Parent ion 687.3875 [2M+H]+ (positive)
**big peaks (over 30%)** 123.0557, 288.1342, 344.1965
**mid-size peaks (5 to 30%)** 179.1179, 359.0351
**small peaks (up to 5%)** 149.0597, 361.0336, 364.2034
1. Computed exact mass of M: 343.1896
2. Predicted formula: C19H25N3O3
3. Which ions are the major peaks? 344.1965 C19H26N3O3+, 288.1342 C15H18N3O3+, 179.1179 C10H15N2O+, 149.0597 C9H9O2+, 123.0557 C6H7N2O+
4. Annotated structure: CCc1c(C(=O)NCCc2ccc3c(c2)OCO3)cnn1C(C)(C)C
5. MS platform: Bruker timsTOF Pro 2
6. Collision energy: 20/40/60 eV combined
7. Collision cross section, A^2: 251.7
